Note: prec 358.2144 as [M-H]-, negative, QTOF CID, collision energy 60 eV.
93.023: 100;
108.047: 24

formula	C20H29N3O3
groups	amide, methoxy, pyridine, piperidine
smiles	CCC1(C)CC1C(=O)N1CC(NC(=O)c2cncc(OC)c2)CCC1C
